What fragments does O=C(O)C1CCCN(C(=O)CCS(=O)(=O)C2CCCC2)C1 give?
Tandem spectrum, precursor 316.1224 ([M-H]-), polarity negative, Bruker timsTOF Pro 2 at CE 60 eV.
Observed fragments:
INTENSE, >30%: 63.962 [O2S-]
MODERATE, 5-30%: 70.030 [C3H4NO-] 128.071 [C6H10NO2-] 133.033 [C5H9O2S-] 138.093 [C8H12NO-]
CCS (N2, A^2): 170.7
